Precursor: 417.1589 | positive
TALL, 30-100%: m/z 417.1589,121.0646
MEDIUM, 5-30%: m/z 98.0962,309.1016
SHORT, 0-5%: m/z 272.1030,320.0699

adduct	[M+H]+
formula	C20H24N4O4S
smiles	COc1cccc(Cn2nc3ccc(S(=O)(=O)N4CCC(C)CC4)cn3c2=O)c1
instrument	Orbitrap ID-X
collision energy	20% (normalized)
